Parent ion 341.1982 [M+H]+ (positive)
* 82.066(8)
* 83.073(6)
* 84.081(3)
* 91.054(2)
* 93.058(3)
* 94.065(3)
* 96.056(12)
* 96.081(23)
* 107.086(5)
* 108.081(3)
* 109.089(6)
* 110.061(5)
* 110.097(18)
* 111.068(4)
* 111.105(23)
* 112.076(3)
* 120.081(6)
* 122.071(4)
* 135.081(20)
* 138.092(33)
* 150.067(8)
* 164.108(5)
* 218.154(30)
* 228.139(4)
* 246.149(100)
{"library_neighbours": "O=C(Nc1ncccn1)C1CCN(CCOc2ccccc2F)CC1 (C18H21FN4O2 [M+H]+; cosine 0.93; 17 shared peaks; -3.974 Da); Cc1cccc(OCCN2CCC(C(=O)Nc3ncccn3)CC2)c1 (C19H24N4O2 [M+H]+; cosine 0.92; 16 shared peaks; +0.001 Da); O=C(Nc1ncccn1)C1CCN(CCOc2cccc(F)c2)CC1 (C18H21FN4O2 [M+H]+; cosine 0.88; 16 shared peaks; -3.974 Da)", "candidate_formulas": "C19H24N4O2 (+2.9 ppm), C11H29ClN8S (-4.5 ppm), C24H24N2 (-8.9 ppm); 36 CHNOPSFCl formulas within 10 ppm", "formula": "C19H24N4O2", "precursor_ion": "C19H25N4O2+", "smiles": "Cc1ccc(OCCN2CCC(C(=O)Nc3ncccn3)CC2)cc1", "name": "1-[2-(4-methylphenoxy)ethyl]-N-(pyrimidin-2-yl)piperidine-4-carboxamide", "instrument": "Bruker timsTOF Pro 2", "collision_energy": "40 eV", "ccs": "187.5"}
